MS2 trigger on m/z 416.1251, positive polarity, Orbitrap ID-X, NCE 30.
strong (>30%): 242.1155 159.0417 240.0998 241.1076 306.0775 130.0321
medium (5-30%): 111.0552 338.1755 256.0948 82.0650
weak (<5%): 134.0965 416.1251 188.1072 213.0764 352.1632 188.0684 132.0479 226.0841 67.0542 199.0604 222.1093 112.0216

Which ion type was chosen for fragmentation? [M+H]+. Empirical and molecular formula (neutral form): C18H20F3N3O3S. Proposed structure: O(CC1CCN(S(=O)(=O)Cc2cccc(C(F)(F)F)c2)C1)c1ccc(C)nn1. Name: 3-methyl-6-[(1-{[3-(trifluoromethyl)phenyl]methanesulfonyl}pyrrolidin-3-yl)methoxy]pyridazine.
